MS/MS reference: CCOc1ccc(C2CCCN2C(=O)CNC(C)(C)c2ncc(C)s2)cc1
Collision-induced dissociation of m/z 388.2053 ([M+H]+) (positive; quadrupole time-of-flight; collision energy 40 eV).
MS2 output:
140.0537 100 [C7H10NS+] / 175.1128 32 [C12H15O+] / 147.0817 21 [C10H11O+] / 289.1920 14 [C17H25N2O2+] / 192.1389 6 [C12H18NO+] / 70.0661 5 [C4H8N+] / 127.0877 4 [C6H11N2O+] / 133.0656 2 [C9H9O+] / 73.0115 2 / 167.1189 2 [C9H15N2O+]
